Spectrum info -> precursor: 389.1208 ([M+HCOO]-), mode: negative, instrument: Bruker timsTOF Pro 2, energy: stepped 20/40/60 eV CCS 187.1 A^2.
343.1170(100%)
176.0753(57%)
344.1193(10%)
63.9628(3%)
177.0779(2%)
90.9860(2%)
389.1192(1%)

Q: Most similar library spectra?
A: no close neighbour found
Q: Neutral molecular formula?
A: C15H24N2O3S2
Q: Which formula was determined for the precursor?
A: C16H25N2O5S2-
Q: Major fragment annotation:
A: 343.1170 C15H23N2O3S2-, 176.0753 C7H14NO2S-
Q: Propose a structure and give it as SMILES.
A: CC(Cc1cccs1)NC(=O)N1CCC(C)(C)S(=O)(=O)CC1
